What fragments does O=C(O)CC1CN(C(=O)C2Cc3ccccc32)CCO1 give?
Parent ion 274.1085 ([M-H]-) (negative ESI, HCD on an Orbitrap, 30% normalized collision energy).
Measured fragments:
- 30-100%: 147.0448
- 5-30%: 144.0663, 103.0550
- 0-5%: 274.1083, 190.0871, 119.0499, 106.0421
